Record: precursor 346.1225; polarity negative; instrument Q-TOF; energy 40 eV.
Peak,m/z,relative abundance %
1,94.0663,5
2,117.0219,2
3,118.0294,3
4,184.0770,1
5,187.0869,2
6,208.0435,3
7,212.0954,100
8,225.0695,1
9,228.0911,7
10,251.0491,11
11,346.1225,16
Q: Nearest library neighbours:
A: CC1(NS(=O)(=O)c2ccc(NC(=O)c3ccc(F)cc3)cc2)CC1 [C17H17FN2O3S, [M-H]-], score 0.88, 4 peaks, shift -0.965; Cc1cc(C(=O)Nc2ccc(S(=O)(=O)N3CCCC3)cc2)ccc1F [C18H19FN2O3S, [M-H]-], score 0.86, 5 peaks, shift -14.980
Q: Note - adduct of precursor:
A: [M-H]-
Q: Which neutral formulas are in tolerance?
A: C17H21N3O3S (-1.7 ppm), C12H21F4N3O2S (+2.1 ppm), C9H23ClFN7O2S (-2.5 ppm), C13H23ClN5O2P (+5.7 ppm), C12H27ClNO6P (+9.6 ppm); 74 CHNOPSFCl formulas within 10 ppm
Q: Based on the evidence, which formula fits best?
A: C17H21N3O3S
Q: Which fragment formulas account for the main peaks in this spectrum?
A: 251.0491 C11H11N2O3S-; 212.0954 C13H12N2O-; 94.0663 C6H8N-
Q: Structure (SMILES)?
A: Cn1c(C)ccc1C(=O)Nc1ccc(S(=O)(=O)NCC2CC2)cc1
